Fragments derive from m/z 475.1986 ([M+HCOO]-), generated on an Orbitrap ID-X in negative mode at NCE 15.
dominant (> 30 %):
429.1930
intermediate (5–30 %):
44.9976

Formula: C25H26N4O3
Fragments: 429.1930 C25H25N4O3-
Groups: amide, benzene ring, piperidine
Name: N-(4-{5-[1-(1-PHENYLCYCLOPROPANECARBONYL)PIPERIDIN-4-YL]-1,2,4-OXADIAZOL-3-YL}PHENYL)ACETAMIDE
Smiles: CC(=O)Nc1ccc(-c2noc(C3CCN(C(=O)C4(c5ccccc5)CC4)CC3)n2)cc1
